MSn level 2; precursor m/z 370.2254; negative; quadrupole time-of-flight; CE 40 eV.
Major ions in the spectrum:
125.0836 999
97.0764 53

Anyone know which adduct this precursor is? [M-H]-. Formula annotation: C20H29N5O2. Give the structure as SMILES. COc1ccc(C2(NC(=O)C(C)n3nnnc3C(C)(C)C)CCCC2)cc1.
